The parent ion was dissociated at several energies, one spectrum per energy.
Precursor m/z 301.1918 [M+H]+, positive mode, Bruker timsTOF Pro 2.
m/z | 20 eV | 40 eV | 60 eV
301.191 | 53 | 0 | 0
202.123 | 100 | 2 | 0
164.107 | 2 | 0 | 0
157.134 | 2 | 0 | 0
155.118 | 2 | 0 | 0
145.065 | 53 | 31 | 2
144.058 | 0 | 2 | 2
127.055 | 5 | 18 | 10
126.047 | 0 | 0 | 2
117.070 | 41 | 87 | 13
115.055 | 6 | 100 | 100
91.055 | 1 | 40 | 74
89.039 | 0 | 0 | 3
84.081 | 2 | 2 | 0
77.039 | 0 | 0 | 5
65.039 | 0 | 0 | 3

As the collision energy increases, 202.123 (C13H16NO+) gives way to 115.055 (C9H7+) as the dominant ion.
{"fragments": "202.123 C13H16NO+, 145.065 C10H9O+, 127.055 C10H7+, 117.070 C9H9+, 115.055 C9H7+, 91.055 C7H7+", "formula": "C18H24N2O2", "smiles": "C#CCOc1ccccc1CN(C)C(C)C(=O)N1CCCC1"}
